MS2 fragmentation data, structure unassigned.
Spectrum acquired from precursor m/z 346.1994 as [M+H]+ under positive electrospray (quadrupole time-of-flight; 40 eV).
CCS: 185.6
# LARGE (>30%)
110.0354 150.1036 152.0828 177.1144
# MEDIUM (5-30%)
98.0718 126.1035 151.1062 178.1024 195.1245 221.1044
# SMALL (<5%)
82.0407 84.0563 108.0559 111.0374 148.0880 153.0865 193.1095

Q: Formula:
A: C16H23N7O2
Q: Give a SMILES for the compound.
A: CC(C)n1ccc(NC(=O)NC2CCCN(c3ccn(C)n3)C2=O)n1
